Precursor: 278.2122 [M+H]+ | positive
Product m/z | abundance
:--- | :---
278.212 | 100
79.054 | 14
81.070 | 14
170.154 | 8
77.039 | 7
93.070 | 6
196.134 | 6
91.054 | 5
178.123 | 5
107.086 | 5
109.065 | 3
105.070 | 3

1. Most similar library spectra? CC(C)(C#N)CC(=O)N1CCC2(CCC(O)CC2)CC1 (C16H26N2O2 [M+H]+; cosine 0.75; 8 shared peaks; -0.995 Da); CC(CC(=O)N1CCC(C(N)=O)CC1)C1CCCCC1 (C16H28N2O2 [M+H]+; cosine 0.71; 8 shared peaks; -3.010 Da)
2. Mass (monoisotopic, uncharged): 277.2042
3. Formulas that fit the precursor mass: C14H28FNO3 (-1.4 ppm), C17H27NO2 (+2.7 ppm), C12H28ClN5 (+5.8 ppm), C10H24FN7O (+8.2 ppm), C14H31NO2S (-9.5 ppm); 6 CHNOPSFCl formulas within 10 ppm
4. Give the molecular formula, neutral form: C17H27NO2
5. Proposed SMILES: O=C(C1CC1C1CC1)N1CCC2(CCC(O)CC2)CC1
6. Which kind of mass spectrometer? Bruker timsTOF Pro 2
7. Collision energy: 20/40/60 eV combined
8. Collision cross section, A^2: 172.6
